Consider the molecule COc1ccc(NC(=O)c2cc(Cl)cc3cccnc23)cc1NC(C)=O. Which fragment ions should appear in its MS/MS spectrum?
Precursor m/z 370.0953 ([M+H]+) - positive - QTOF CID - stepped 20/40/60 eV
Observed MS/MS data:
strong (>30%): 162.011 [C9H5ClN+] 190.006 [C10H5ClNO+]
medium (5-30%): 126.034 [C9H4N+] 127.042 [C9H5N+] 163.087 [C9H11N2O+] 322.038 [C17H9ClN3O2+] 328.085 [C17H15ClN3O2+] 352.085 [C19H15ClN3O2+] 370.096 [C19H17ClN3O3+]
